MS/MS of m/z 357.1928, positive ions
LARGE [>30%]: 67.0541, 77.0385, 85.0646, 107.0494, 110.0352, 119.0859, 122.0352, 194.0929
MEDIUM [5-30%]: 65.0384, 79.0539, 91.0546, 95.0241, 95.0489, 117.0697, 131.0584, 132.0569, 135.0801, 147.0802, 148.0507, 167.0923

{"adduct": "[M+H]+", "candidate_formulas": "C12H30ClN6O2P (-0.3 ppm), C10H26FN8O3P (+1.6 ppm), C19H24N4O3 (+1.9 ppm), C17H26F2N4S (+2.5 ppm); 50 CHNOPSFCl formulas within 10 ppm", "formula": "C19H24N4O3", "fragments": "194.0929 C9H12N3O2+; 122.0352 C5H4N3O+; 119.0859 C9H11+; 110.0352 C4H4N3O+; 107.0494 C7H7O+; 85.0646 C5H9O+; 77.0385 C6H5+; 67.0541 C5H7+", "smiles": "O1CCCC1Cn1cc(NC(=O)N2Cc3ccccc3OCC2C)cn1", "instrument": "Bruker timsTOF Pro 2", "collision_energy": "60 eV", "ccs": "191.4"}
